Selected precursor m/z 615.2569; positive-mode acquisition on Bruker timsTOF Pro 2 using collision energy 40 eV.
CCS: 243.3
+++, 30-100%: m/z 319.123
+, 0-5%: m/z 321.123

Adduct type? [2M+Na]+
Molecular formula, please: C15H18F2N2O2
Note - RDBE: 7
